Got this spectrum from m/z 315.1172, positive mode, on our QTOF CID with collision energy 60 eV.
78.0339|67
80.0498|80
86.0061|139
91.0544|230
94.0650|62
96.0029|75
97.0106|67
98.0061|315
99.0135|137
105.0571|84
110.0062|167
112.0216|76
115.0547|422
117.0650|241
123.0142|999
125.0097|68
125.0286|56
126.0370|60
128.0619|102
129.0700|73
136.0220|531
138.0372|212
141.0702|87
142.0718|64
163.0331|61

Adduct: [M+H]+
Candidate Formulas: C12H21F2O5P (+1.5 ppm), C17H18N2O2S (+3.3 ppm), C14H22ClF3S (+5.2 ppm), C10H19FN2O8 (-8.3 ppm); 52 CHNOPSFCl formulas within 10 ppm
Formula: C17H18N2O2S
Fragments: 136.0220 C7H6NS+; 123.0142 C6H5NS+; 115.0547 C9H7+; 98.0061 C4H4NS+; 91.0544 C7H7+
Diagnostic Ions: 91.0544 = benzyl/tropylium
Groups: amide, benzene ring, thiazole
Smiles: O=C(NCC1Cc2ccccc21)c1cnc(C2CCCO2)s1
